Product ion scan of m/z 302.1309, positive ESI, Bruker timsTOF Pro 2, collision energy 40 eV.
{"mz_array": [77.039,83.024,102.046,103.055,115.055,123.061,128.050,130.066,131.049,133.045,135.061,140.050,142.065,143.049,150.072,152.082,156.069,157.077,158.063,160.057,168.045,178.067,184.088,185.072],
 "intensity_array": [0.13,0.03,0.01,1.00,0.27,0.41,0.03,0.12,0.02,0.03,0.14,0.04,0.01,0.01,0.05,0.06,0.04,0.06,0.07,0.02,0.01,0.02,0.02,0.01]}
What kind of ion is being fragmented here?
[M+H]+
What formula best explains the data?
C16H16FN3O2
List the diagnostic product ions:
77.039 = phenyl
Candidate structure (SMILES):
CCCc1nc(-c2noc(C(F)Cc3ccccc3)n2)co1
Exam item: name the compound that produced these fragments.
5-(1-fluoro-2-phenylethyl)-3-(2-propyl-1,3-oxazol-4-yl)-1,2,4-oxadiazole
